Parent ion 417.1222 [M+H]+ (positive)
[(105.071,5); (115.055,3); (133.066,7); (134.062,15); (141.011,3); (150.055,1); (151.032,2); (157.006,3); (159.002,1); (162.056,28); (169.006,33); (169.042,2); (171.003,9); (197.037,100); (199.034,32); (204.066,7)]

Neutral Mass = 416.1139
Candidate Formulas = C15H24F3N2O4PS (+0.7 ppm), C21H21ClN2O5 (+2.5 ppm), C13H25ClF4N2O4S (-2.5 ppm), C10H20F4N4O9 (-4.1 ppm), C18H25ClN2O5S (-5.6 ppm); 228 CHNOPSFCl formulas within 10 ppm
Formula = C21H21ClN2O5
Precursor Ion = C21H22ClN2O5+
Smiles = O=C(CCN1C(=O)COc2ccccc21)NCc1cc(Cl)c2c(c1)OCCCO2
Instrument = Bruker timsTOF Pro 2
Collision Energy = 40 eV
Ccs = 205.7
